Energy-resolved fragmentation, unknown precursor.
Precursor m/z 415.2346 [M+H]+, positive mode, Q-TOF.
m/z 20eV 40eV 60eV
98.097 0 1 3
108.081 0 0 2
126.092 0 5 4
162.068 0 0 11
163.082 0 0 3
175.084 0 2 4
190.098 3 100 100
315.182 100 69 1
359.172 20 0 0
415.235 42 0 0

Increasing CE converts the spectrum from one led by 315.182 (C17H23N4O2+) to one led by 190.098 (C10H12N3O+).
Annotate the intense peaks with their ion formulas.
359.172 C18H23N4O4+; 315.182 C17H23N4O2+; 190.098 C10H12N3O+; 162.068 C8H8N3O+
Predicted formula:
C22H30N4O4
Which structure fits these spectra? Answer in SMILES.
C(=O)(OC(C)(C)C)N1CCC(c2nc(-c3c4n(c(C)cc3=O)CCC4)no2)CC1C
